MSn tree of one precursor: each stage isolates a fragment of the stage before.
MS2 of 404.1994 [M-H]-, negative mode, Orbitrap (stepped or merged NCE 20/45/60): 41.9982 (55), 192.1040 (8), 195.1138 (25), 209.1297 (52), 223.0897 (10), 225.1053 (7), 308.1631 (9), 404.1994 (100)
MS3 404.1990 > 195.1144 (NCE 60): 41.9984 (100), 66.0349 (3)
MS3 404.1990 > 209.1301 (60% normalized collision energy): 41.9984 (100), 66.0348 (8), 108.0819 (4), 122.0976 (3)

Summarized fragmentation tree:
C21H27FN3O4- -(C11H12FNO2)-> C10H15N2O2-
C21H27FN3O4- -(C10H10FNO2)-> C11H17N2O2-
Q: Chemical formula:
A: C21H28FN3O4
Q: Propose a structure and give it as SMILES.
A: CC1CC(C)CC2(C1)NC(=O)N(CC(=O)NC(C)C(O)c1ccc(F)cc1)C2=O
